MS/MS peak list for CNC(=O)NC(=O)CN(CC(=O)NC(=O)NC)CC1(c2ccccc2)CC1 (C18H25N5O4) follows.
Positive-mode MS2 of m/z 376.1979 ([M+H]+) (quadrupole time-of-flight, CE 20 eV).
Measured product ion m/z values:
314.1148, 999 (C16H16N3O4+)
131.0859, 385 (C10H11+)
345.1566, 341 (C17H21N4O4+)
215.0781, 100 (C7H11N4O4+)
158.0568, 31
288.1349, 25 (C15H18N3O3+)
Collision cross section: 267.6
